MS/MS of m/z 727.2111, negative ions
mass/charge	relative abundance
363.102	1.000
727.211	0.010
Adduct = [2M-H]-
Neutral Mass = 364.1093
Formula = C17H20N2O5S
Precursor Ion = C34H39N4O10S2-
Fragments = 363.102 C17H19N2O5S-
Instrument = Bruker timsTOF Pro 2
Collision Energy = 20 eV
Ccs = 251.8
